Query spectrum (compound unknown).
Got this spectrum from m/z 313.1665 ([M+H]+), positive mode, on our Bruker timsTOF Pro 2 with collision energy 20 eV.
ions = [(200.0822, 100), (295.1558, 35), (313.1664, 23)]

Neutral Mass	312.1586
Precursor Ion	C17H21N4O2+
Fragments	295.1558 C17H19N4O+, 200.0822 C11H10N3O+
Neutral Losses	H2O (water) to 295.1558
Formula	C17H20N4O2
Rdbe	10
Groups	amide; alcohol; benzene ring; pyrrolidine
Smiles	CCc1nc(-c2ccc(C(=O)N3CC(O)C4(CC4)C3)cc2)n[nH]1
Name	5-[4-(5-ethyl-1H-1,2,4-triazol-3-yl)benzoyl]-5-azaspiro[2.4]heptan-7-ol
